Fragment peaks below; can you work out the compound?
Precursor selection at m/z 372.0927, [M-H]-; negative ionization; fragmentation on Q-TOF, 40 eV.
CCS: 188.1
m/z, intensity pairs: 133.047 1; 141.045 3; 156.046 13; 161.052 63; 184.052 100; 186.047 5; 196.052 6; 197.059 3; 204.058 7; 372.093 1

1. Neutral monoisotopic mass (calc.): 373.0993
2. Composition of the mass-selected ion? C19H16ClFN3O2-
3. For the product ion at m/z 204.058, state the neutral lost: C9H9ClO
4. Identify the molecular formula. C19H17ClFN3O2
5. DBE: 12
6. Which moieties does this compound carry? amide, alcohol, benzene ring, pyrazole, aryl fluoride, aryl chloride
7. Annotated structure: O=C(NCC(CO)c1ccc(Cl)cc1)c1c[nH]nc1-c1ccccc1F
